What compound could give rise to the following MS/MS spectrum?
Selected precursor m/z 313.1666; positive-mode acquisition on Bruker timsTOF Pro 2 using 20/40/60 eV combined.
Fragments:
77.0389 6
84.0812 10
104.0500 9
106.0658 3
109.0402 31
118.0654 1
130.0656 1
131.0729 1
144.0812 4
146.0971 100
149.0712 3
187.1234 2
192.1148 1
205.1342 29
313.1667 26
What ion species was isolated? [M+H]+. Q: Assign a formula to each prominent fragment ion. 205.1342 C12H17N2O+; 149.0712 C8H9N2O+; 146.0971 C10H12N+; 144.0812 C10H10N+; 109.0402 C5H5N2O+; 104.0500 C7H6N+; 84.0812 C5H10N+; 77.0389 C6H5+. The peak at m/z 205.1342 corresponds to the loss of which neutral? C5H4N2O. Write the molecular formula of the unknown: C17H20N4O2. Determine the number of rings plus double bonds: 10. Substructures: amide, lactam, benzene ring, pyrazole. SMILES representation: Cc1cc(C(=O)N(C)C2CCCN(c3ccccc3)C2=O)[nH]n1.
